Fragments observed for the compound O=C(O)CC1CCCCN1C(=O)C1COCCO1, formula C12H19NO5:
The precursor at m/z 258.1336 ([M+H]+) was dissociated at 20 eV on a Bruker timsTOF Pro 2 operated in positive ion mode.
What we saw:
strong (>30%): 144.102 198.113 240.124 258.134
medium (5-30%): 84.081 87.044
weak (<5%): 170.118 230.140
Ion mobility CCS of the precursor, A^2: 151.6
